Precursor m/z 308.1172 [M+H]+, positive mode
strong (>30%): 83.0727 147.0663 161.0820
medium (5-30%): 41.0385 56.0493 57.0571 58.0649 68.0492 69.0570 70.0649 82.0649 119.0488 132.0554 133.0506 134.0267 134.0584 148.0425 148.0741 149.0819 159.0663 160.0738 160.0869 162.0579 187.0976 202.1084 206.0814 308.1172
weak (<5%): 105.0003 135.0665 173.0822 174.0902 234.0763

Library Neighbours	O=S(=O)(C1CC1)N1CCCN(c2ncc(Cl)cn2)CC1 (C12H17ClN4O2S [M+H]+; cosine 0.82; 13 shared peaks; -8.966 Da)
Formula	C13H17N5O2S
Precursor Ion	C13H18N5O2S+
Rdbe	8
Smiles	N#Cc1nccnc1N1CCCN(S(=O)(=O)C2CC2)CC1
Instrument	Orbitrap ID-X
Collision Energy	NCE 45
